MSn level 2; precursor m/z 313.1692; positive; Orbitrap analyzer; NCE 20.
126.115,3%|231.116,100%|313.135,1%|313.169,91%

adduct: [M+H]+
formula: C14H24N4O2S
smiles: Cc1cnn(CCN2CCCN(S(=O)(=O)C3CC3)CC2)c1
name: 1-(cyclopropanesulfonyl)-4-[2-(4-methyl-1H-pyrazol-1-yl)ethyl]-1,4-diazepane
